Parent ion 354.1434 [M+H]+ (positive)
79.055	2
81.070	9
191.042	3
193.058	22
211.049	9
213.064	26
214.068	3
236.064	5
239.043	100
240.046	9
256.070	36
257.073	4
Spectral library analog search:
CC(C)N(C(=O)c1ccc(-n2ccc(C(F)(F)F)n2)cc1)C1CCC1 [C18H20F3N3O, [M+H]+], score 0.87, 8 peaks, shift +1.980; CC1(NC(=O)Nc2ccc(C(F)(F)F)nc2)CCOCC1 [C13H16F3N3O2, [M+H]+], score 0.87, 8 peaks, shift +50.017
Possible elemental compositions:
C19H22ClF2NO (+0.9 ppm), C10H18F3N9S (+0.9 ppm), C17H18F3N3O2 (+2.9 ppm), C16H29Cl2NOS (+4.1 ppm), C14H22F3N3O2S (-6.7 ppm); 68 CHNOPSFCl formulas within 10 ppm
Formula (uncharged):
C17H18F3N3O2
Structure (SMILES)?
O=C(NC1CCC(O)CC1)c1ccc(-n2ccc(C(F)(F)F)n2)cc1
Which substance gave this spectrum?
N-(4-hydroxycyclohexyl)-4-[3-(trifluoromethyl)-1H-pyrazol-1-yl]benzamide
Instrument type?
Bruker timsTOF Pro 2
Collision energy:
40 eV
Collision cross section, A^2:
191.1
